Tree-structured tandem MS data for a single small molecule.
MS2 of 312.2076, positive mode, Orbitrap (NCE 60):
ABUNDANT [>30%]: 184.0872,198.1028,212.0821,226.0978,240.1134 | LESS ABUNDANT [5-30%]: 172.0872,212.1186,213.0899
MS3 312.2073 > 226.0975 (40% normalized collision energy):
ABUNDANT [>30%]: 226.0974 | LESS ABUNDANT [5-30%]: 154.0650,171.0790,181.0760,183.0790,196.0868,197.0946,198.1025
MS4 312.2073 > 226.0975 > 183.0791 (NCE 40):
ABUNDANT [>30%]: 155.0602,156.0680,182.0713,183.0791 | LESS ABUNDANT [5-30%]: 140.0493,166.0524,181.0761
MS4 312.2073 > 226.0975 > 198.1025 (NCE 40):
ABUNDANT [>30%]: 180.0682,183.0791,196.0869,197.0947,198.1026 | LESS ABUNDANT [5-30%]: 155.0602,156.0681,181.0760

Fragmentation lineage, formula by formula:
C19H26N3O+ -(C6H14)-> C13H12N3O+ -(C2H3O)-> C11H9N3+
C19H26N3O+ -(C6H14)-> C13H12N3O+ -(CO)-> C12H12N3+
ADDUCT: [M+H]+
FORMULA: C19H25N3O
CLASS: 3-pyridinecarbonitriles
SMILES: CCCCCc1nc(N)c(C#N)c(-c2ccco2)c1CCCC
